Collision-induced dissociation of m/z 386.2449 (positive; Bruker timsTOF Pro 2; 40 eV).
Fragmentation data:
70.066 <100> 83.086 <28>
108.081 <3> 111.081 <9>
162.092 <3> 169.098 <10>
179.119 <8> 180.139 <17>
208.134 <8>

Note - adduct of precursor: [M+H]+
What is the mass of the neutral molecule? 385.2365
Annotated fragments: 180.139 C11H18NO+, 169.098 C8H13N2O2+, 111.081 C7H11O+, 83.086 C6H11+, 70.066 C4H8N+
Give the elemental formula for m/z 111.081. C7H11O+
Substructure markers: 70.066 = pyrrolinium (proline/pyrrolidine immonium)
Which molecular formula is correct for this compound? C22H31N3O3
Does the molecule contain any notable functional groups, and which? amide, benzene ring, pyrrolidine
Which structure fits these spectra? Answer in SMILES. CN(C(=O)CCNC(=O)C1CCCN1C(=O)C1CCCCC1)c1ccccc1
